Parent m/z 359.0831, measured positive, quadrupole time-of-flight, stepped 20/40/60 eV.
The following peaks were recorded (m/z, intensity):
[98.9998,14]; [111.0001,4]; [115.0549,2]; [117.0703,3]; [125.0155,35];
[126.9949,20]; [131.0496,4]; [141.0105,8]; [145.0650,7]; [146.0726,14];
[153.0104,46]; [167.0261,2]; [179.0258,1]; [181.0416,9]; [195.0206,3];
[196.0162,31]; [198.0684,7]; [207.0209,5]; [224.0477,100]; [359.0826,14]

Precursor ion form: [M+H]+. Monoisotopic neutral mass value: 358.0754. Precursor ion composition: C15H20ClN2O4S+. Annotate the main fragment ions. 224.0477 C11H11ClNO2+; 196.0162 C9H7ClNO2+; 153.0104 C8H6ClO+; 126.9949 C6H4ClO+; 125.0155 C7H6Cl+. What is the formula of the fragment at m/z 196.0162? C9H7ClNO2+. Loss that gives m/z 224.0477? C4H9NO2S. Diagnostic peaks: 125.0155 = chlorobenzyl. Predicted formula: C15H19ClN2O4S. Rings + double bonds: 7. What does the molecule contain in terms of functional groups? urea, benzene ring, pyrrolidine, aryl chloride. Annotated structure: C1(NC(=O)N2CCC(Oc3ccc(Cl)cc3)C2)CCS(=O)(=O)C1.
